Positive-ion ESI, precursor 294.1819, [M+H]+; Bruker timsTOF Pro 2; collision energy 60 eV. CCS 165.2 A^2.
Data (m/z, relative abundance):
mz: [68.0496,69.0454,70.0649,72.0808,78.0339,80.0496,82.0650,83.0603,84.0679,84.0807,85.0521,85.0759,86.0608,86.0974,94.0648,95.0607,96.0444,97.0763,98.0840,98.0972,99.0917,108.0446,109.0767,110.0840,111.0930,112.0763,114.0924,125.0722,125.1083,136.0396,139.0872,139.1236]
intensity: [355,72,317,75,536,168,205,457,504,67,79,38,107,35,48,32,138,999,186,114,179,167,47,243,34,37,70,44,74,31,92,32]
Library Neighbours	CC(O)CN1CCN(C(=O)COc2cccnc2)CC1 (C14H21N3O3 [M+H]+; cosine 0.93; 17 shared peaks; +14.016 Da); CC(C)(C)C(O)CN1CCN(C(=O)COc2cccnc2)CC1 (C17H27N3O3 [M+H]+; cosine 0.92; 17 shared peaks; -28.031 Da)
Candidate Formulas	C8H23N9OS (0.0 ppm), C15H23N3O3 (+2.3 ppm), C10H24ClN7O (+5.2 ppm), C13H20FN7 (-6.1 ppm), C15H26ClF2N (+8.3 ppm); 13 CHNOPSFCl formulas within 10 ppm
Formula	C15H23N3O3
Smiles	CCC(O)CN1CCN(C(=O)COc2cccnc2)CC1
Name	1-[4-(2-hydroxybutyl)piperazin-1-yl]-2-(pyridin-3-yloxy)ethan-1-one
